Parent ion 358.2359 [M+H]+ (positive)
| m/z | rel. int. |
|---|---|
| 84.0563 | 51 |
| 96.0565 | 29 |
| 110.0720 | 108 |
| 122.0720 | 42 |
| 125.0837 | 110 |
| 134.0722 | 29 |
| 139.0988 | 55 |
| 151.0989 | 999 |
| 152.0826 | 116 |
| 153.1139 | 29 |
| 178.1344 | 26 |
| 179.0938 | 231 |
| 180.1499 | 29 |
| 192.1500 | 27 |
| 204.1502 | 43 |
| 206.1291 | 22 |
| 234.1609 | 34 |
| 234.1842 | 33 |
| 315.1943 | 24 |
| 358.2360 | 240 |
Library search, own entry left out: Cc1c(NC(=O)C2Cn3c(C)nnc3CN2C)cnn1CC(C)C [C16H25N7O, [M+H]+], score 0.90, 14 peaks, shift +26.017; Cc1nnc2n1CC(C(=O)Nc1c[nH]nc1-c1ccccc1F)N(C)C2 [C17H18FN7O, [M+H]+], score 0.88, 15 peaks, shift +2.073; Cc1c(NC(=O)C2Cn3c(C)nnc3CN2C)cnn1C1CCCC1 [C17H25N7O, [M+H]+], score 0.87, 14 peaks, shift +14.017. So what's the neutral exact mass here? 357.2277. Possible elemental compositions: C16H32N5O2P (-2.1 ppm), C18H27N7O (+2.6 ppm), C14H32FN3O6 (+3.1 ppm), C23H29F2N (+5.1 ppm), C15H33F2N3O2S (+6.9 ppm); 24 CHNOPSFCl formulas within 10 ppm. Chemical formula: C18H27N7O. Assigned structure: Cc1nnc2n1CC(C(=O)Nc1cn(C)nc1C1CCCCC1)N(C)C2. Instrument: Bruker timsTOF Pro 2. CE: 40 eV.
